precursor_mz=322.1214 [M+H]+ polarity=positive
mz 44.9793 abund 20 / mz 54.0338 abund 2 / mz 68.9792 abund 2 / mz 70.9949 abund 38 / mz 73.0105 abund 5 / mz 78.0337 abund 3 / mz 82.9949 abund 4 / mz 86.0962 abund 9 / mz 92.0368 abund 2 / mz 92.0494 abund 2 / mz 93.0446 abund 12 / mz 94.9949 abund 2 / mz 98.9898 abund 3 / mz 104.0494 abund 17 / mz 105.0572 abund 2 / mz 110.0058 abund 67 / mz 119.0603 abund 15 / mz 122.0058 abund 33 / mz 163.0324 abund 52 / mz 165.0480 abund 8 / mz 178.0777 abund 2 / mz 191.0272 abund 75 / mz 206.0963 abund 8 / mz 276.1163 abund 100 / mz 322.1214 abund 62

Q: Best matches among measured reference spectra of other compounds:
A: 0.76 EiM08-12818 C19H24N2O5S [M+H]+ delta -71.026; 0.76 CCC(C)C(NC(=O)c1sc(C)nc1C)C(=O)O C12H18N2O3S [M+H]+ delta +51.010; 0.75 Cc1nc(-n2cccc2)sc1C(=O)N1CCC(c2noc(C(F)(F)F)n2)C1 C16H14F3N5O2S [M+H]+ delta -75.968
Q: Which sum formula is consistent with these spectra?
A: C15H19N3O3S
Q: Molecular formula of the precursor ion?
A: C15H20N3O3S+
Q: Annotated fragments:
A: 276.1163 C14H18N3OS+; 191.0272 C9H7N2OS+; 165.0480 C8H9N2S+; 163.0324 C8H7N2S+; 110.0058 C5H4NS+; 86.0962 C5H12N+; 82.9949 C4H3S+
Q: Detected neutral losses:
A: CH2O2 (formic acid (or H2O + CO)) to 276.1163
Q: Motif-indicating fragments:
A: 86.0962 = leucine/isoleucine immonium
Q: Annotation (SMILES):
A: C(C(C)C)C(NC(=O)c1sc(-n2cccc2)nc1C)C(=O)O
Q: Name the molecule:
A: EiM08-09945
Q: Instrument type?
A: Orbitrap ID-X, MSn scans merged into one pseudo-MS2
Q: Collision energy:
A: NCE 20/30/40/60 merged
